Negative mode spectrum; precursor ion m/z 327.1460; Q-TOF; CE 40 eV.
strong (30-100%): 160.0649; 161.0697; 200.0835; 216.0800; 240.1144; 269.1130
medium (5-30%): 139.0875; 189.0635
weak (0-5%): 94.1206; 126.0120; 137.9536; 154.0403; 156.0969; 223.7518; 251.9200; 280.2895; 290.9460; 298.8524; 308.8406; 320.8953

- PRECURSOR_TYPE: [M-H]-
- Exact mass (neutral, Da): 328.1535
- What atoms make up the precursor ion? C17H19N4O3-
- For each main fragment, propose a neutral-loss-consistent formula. 200.0835 C11H10N3O-; 160.0649 C9H8N2O-; 139.0875 C7H11N2O-
- Formula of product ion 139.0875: C7H11N2O-
- If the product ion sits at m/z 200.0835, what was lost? C6H9NO2
- State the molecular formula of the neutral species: C17H20N4O3
- How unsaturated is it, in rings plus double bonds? 10
- Which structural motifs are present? amide, benzene ring, imidazole
- Putative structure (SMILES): CCc1nocc1CN(C)C(=O)c1ccc2[nH]c(=O)n(CC)c2c1
